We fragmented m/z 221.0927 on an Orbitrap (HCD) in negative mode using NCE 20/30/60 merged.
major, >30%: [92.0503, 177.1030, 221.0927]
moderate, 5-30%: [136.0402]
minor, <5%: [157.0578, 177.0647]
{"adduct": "[M-H]-", "candidate_formulas": "C9H16F2N2S (-1.1 ppm), C6H15ClN6O (+1.8 ppm), C11H14N2O3 (-2.1 ppm)", "formula": "C11H14N2O3", "precursor_ion": "C11H13N2O3-", "fragments": "177.1030 C10H13N2O-; 136.0402 C7H6NO2-; 92.0503 C6H6N-", "rdbe": "6", "smiles": "CC(C)NC(=O)Nc1ccc(C(=O)O)cc1"}
